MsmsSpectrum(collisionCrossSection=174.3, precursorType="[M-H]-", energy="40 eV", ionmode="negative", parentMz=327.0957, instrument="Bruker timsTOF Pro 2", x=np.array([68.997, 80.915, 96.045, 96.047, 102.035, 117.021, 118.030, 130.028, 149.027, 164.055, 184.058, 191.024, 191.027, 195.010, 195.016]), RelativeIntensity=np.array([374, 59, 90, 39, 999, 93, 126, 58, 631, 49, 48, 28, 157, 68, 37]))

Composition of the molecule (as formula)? C15H15F3N2O3. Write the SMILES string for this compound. C(NC(=O)NC(c1ccc(OC)cc1)C(F)(F)F)c1ccco1.
